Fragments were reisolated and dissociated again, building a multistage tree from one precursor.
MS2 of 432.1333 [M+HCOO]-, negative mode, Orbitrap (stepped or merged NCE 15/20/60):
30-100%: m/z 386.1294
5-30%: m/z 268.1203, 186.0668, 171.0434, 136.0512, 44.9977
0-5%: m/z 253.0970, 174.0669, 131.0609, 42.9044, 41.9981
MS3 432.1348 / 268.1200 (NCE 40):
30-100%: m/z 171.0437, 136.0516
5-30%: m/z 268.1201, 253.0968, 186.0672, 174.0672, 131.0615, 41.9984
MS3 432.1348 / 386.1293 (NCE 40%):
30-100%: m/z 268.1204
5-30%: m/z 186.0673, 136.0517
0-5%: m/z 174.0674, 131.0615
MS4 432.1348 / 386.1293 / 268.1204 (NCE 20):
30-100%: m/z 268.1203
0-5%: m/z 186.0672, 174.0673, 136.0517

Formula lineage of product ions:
C19H22N5O5S-, minus C5H8O4S gives C14H14N5O-
C19H22N5O5S-, minus CH2O2 gives C18H20N5O3S-, minus C4H6O2S gives C14H14N5O-
Q: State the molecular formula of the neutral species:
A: C18H21N5O3S
Q: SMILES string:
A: Cc1nn(C2CCS(=O)(=O)C2)c(C)c1NC(=O)c1ccc2c(c1)ncn2C
